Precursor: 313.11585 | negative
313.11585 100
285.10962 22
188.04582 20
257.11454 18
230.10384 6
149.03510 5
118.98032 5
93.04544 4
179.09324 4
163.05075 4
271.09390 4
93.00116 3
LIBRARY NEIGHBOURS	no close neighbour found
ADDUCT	[M-H]-
CANDIDATE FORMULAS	C18H16F2N2O (+0.2 ppm), C13H22N4OS2 (-1.2 ppm), C13H14N8O2 (-2.7 ppm), C21H15FN2 (+3.8 ppm); 23 CHNOPSFCl formulas within 5 ppm
FORMULA	C13H14N8O2
GROUPS	morpholine, pyrazole, pyrimidine
SMILES	O=c1c(-n2ccnn2)c[nH]n1-c1cc(N2CCOCC2)ncn1
NAME	Molidustat
INSTRUMENT	Orbitrap ID-X
COLLISION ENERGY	stepped or merged NCE 20/30/60
